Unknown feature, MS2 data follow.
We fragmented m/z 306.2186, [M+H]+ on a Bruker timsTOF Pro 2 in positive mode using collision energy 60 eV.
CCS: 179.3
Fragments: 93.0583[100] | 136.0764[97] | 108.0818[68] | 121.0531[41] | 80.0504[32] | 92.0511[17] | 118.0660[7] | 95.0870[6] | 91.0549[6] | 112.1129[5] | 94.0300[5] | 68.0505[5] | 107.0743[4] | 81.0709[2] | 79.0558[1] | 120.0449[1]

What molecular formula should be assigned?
C17H27N3O2
SMILES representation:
CC(C)c1[nH]ccc1C(=O)NC(CC(N)=O)C1CCCCC1
